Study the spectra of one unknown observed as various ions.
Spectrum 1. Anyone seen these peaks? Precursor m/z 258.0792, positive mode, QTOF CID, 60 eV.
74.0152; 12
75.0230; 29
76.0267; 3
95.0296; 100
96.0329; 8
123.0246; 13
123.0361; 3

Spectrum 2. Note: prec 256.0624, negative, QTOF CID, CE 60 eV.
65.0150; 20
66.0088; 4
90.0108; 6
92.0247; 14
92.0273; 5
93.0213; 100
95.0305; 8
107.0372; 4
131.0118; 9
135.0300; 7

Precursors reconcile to 257.0719 from 258.0792 as [M+H]+; 257.0697 from 256.0624 as [M-H]-.
{"formula": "C12H8FN5O", "fragments": "from the [M-H]- precursor, 95.0305 C6H4F-", "smiles": "O=C(Nc1ccnc2ncnn12)c1ccc(F)cc1", "name": "4-fluoro-N-{[1,2,4]triazolo[1,5-a]pyrimidin-7-yl}benzamide"}
